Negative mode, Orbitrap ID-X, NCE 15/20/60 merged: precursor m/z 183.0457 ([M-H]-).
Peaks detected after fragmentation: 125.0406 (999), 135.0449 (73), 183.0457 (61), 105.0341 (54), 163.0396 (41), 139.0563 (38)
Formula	C9H9FO3
Name	2-(2-fluoro-5-methylphenoxy)acetic acid
Smiles	C(=O)(O)COc1cc(C)ccc1F
